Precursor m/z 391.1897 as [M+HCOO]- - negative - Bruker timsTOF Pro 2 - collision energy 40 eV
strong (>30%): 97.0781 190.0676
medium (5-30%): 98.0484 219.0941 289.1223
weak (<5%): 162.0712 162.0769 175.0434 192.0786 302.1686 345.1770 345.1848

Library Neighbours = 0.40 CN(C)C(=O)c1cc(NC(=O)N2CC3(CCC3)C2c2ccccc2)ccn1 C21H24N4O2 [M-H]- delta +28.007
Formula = C17H23FN6O
Fragments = 190.0676 C11H9FNO-; 98.0484 C2H4N5-; 97.0781 C5H9N2-
Smiles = n1nnn(CCCC)c1CNC(=O)NCC1(c2cccc(F)c2)CC1
